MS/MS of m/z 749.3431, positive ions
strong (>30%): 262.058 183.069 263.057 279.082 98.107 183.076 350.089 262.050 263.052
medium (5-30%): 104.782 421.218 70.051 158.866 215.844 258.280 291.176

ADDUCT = [2M+H]+
FORMULA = C20H26N2O3S
PRECURSOR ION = C40H53N4O6S2+
NAME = (1-cyclopentylethyl)({[2-(3-methanesulfonylphenoxy)pyridin-3-yl]methyl})amine
SMILES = CC(NCc1cccnc1Oc1cccc(S(C)(=O)=O)c1)C1CCCC1
INSTRUMENT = Bruker timsTOF Pro 2
COLLISION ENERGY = 60 eV
CCS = 261.6
